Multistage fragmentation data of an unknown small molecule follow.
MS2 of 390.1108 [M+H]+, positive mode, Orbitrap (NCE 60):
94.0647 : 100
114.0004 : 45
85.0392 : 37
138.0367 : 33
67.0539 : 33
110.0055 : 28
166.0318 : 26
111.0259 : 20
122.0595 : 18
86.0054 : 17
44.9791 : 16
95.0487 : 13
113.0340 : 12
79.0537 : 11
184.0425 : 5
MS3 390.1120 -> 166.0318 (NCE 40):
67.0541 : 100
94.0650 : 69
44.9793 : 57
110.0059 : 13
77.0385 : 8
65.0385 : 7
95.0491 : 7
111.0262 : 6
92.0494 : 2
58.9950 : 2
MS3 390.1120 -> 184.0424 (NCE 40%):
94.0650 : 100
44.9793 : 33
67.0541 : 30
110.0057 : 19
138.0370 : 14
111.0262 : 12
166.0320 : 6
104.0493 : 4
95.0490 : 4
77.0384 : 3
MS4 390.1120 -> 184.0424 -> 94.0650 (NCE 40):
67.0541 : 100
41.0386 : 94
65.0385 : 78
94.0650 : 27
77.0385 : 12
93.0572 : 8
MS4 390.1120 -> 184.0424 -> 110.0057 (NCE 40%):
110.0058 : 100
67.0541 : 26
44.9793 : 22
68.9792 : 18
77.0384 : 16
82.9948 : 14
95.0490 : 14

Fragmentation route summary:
C18H20N3O5S+ -(C10H12N2O4)-> C8H8NOS+
C18H20N3O5S+ -(C10H10N2O3)-> C8H10NO2S+ -(C2H2O2S)-> C6H8N+
Give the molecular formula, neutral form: C18H19N3O5S
Which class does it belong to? Lactams / Beta lactams
What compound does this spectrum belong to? Cefprozil
Annotated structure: CC=CC1=C(C(=O)O)N2C(=O)C(NC(=O)C(N)c3ccc(O)cc3)C2SC1
